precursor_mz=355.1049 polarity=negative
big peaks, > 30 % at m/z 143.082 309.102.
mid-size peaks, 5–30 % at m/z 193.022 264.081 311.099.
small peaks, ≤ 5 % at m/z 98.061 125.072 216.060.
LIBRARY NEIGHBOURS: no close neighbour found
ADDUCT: [M+HCOO]-
CANDIDATE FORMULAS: C12H18F3N2O2P (+2.9 ppm), C15H19ClN2O3 (-5.6 ppm), C10H19ClN4O5 (+7.4 ppm), C14H11FN8 (-7.7 ppm); 46 CHNOPSFCl formulas within 10 ppm
FORMULA: C15H19ClN2O3
PRECURSOR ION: C16H20ClN2O5-
RDBE: 7
SMILES: NC(=O)C1(O)CCCN(C(=O)CCc2ccc(Cl)cc2)C1
INSTRUMENT: Bruker timsTOF Pro 2
COLLISION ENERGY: stepped 20/40/60 eV
